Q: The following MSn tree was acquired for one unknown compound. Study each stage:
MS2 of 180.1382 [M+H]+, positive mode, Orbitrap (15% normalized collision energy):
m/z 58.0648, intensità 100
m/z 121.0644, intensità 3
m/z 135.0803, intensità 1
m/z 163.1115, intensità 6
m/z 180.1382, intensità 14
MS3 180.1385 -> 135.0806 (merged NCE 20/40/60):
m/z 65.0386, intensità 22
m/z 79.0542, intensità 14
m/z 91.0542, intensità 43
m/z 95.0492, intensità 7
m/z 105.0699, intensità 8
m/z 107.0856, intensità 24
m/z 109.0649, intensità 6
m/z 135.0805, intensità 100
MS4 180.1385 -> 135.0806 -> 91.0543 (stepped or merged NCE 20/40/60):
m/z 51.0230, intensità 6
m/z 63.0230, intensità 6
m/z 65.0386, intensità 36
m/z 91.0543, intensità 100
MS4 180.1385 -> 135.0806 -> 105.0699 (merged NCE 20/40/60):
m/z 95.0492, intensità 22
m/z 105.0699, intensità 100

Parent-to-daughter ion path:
C11H18NO+ -(C2H7N)-> C9H11O+ -(C2H4O)-> C7H7+
C11H18NO+ -(C2H7N)-> C9H11O+ -(CH2O)-> C8H9+
MolecularFormula: C11H17NO
Class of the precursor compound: Benzenoids > Phenol ethers
Molecule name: Mexiletine
Compound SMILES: O(CC(C)N)c1c(C)cccc1C
